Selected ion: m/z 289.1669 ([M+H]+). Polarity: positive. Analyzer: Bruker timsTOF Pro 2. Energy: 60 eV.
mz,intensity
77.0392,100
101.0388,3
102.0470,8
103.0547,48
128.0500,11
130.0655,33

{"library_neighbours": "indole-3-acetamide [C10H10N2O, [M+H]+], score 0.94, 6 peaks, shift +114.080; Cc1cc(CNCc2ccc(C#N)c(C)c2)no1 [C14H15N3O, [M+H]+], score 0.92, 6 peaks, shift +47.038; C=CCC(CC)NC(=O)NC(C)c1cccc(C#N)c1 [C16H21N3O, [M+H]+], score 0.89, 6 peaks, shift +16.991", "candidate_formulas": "C12H21FN4O3 (-0.5 ppm), C15H20N4O2 (+3.5 ppm), C12H24ClF3N2 (+5.6 ppm), C10H18F2N8 (-9.1 ppm); 17 CHNOPSFCl formulas within 10 ppm", "formula": "C15H20N4O2", "precursor_ion": "C15H21N4O2+", "diagnostic_ions": "77.0392 = phenyl", "smiles": "CC1(CO)COCCN1Cc1cn(-c2ccccc2)nn1"}
